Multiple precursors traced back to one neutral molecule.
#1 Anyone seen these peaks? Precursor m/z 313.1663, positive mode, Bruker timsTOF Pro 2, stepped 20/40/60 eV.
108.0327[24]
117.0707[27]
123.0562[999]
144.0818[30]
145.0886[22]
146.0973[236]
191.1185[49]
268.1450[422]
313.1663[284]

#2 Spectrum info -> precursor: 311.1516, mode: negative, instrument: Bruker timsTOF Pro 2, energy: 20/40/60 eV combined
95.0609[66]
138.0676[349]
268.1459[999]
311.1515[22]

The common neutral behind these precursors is 312.1590 from 313.1663 as [M+H]+; 312.1589 from 311.1516 as [M-H]-.
Formula: C17H20N4O2
Fragments: from the [M-H]- precursor, 268.1459 C16H18N3O-, 138.0676 C6H8N3O-, 95.0609 C5H7N2-
Smiles: c1(CC)cc(C(=O)N2CCC(C(N)=O)(c3ccccc3)C2)[nH]n1
Name: 1-(3-ethyl-1H-pyrazole-5-carbonyl)-3-phenylpyrrolidine-3-carboxamide
